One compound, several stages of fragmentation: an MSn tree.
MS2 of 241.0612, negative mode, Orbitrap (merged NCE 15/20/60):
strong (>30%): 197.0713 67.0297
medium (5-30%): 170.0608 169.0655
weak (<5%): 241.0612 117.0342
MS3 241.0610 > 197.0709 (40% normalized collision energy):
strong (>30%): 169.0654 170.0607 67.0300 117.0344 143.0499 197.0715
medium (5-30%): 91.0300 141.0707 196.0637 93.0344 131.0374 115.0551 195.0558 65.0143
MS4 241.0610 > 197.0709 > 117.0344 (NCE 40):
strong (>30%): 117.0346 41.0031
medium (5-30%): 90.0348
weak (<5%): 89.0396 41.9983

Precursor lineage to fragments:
C13H9N2O3- -(CO2)-> C12H9N2O- -(C4H4N2)-> C8H5O-
- Selected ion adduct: [M-H]-
- Molecular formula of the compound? C13H10N2O3
- Assigned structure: O=C(O)c1oc2ccccc2c1Cn1cccn1
